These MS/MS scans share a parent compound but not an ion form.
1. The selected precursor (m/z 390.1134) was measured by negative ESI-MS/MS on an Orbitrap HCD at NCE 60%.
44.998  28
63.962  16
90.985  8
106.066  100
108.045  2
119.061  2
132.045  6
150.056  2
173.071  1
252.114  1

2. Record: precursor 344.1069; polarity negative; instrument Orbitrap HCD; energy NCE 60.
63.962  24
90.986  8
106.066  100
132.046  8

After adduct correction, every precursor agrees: 345.1152 from 390.1134 as [M+HCOO]-, 345.1142 from 344.1069 as [M-H]-.
- Molecular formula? C17H19N3O3S
- Exercise: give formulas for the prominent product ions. from the [M+HCOO]- precursor, 132.045 C8H6NO-, 106.066 C7H8N-, 90.985 C2H3O2S-, 63.962 O2S-
- What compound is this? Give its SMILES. Cc1ccc(CC(=O)Nc2cccc(N3CCCS3(=O)=O)c2)cn1
